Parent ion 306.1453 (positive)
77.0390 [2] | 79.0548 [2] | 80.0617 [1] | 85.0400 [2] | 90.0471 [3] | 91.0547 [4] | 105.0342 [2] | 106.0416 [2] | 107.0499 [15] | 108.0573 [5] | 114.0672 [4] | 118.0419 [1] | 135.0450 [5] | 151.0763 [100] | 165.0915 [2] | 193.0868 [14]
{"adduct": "[M+H]+", "neutral_mass": "305.1376", "formula": "C15H19N3O4", "fragments": "193.0868 C11H13O3+, 151.0763 C9H11O2+, 107.0499 C7H7O+", "diagnostic_ions": "107.0499 = hydroxybenzyl, 91.0547 = benzyl/tropylium, 77.0390 = phenyl", "smiles": "COc1ccc(CCC(=O)NCc2nc(C)no2)cc1OC", "instrument": "Bruker timsTOF Pro 2", "collision_energy": "20/40/60 eV combined", "ccs": "162.6"}
